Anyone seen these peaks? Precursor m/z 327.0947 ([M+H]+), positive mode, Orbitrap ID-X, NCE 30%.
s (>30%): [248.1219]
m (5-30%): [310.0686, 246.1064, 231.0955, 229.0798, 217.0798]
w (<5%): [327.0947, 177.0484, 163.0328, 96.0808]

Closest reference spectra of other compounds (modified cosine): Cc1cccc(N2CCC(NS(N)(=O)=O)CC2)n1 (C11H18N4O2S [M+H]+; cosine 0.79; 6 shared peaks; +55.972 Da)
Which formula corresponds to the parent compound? C13H18N4O2S2
Determine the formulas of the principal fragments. 310.0686 C13H16N3O2S2+; 248.1219 C13H18N3S+; 231.0955 C13H15N2S+; 229.0798 C13H13N2S+; 217.0798 C12H13N2S+
Losses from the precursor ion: H3N (ammonia) to 310.0686
Structure, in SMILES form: NS(=O)(=O)NCC1CCCN(c2nc3ccccc3s2)C1
